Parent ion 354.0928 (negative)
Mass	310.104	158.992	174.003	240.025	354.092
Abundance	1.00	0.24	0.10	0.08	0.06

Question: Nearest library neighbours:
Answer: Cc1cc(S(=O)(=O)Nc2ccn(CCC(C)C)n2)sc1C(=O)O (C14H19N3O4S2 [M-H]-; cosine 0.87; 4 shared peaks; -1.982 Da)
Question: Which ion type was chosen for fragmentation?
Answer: [M-H]-
Question: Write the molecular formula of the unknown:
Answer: C15H18FN3O4S
Question: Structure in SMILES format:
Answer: CC(C)CCn1ccc(NS(=O)(=O)c2ccc(C(=O)O)c(F)c2)n1
Question: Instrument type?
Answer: Bruker timsTOF Pro 2
Question: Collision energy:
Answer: 20 eV
Question: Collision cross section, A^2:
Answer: 175.3
